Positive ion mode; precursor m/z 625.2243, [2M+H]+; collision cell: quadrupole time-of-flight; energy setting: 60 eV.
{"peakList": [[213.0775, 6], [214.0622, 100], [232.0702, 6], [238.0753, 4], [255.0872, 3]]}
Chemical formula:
C13H12N8O2
Which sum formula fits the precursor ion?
C26H25N16O4+
Structure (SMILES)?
NC(=O)c1cc(C(=O)NCc2nnn[nH]2)nn1-c1ccccc1
